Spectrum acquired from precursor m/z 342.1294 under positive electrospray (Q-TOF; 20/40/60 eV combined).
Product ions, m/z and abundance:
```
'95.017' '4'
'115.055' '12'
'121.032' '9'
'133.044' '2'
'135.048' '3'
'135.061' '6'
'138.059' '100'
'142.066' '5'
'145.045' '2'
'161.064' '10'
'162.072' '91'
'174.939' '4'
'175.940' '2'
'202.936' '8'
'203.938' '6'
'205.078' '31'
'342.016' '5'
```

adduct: [M+H]+
formula: C15H20FN3O3S
fragments: 205.078 C11H10FN2O+, 162.072 C10H9FN+, 142.066 C10H8N+, 138.059 C4H12NO2S+, 121.032 C4H9O2S+, 95.017 C2H7O2S+
smiles: CC(CS(C)(=O)=O)NC(=O)NCCc1c[nH]c2ccc(F)cc12
name: 1-[2-(5-fluoro-1H-indol-3-yl)ethyl]-3-(1-methanesulfonylpropan-2-yl)urea
